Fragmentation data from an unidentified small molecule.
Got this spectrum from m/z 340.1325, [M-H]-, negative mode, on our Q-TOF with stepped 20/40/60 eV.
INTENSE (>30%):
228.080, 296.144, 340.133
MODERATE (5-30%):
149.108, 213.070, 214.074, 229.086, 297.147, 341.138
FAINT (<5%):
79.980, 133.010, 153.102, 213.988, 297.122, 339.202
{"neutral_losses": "CO2 (carbon dioxide) to 296.144", "formula": "C15H23N3O4S", "name": "1-[(3-cyclopentyl-1-methyl-1H-pyrazol-4-yl)sulfonyl]piperidine-3-carboxylic acid", "smiles": "N1(S(=O)(=O)c2cn(C)nc2C2CCCC2)CCCC(C(=O)O)C1"}
